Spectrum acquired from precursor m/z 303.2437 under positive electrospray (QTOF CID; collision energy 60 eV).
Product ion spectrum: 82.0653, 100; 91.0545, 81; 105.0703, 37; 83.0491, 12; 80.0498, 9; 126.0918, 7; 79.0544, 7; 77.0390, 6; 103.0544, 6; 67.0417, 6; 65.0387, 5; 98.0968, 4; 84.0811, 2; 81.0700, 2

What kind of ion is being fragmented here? [M+H]+. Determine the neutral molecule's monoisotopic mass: 302.2358. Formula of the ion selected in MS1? C19H31N2O+. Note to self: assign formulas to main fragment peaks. 105.0703 C8H9+, 91.0545 C7H7+, 83.0491 C5H7O+, 82.0653 C5H8N+, 80.0498 C5H6N+. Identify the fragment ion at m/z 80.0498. C5H6N+. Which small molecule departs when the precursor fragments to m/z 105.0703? C11H22N2O. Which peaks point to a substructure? 91.0545 = benzyl/tropylium, 77.0390 = phenyl. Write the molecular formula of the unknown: C19H30N2O. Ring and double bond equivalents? 6. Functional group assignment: amide, secondary amine, benzene ring, piperidine. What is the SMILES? CC(C)(C)C(Cc1ccccc1)NC(=O)CC1CCNCC1.
